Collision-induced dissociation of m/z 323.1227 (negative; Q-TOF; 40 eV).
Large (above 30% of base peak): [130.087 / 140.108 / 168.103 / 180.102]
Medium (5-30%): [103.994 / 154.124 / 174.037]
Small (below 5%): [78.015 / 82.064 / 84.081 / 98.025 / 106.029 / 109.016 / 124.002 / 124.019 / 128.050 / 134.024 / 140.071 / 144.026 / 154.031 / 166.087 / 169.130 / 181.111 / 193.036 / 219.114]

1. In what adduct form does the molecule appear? [M-H]-
2. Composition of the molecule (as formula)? C13H19F3N2O4
3. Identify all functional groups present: carboxylic acid; amide; lactam; trifluoromethyl
4. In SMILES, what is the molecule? FC(F)(F)CN1CC(C(=O)NC(CC(C)C)C(=O)O)CC1=O
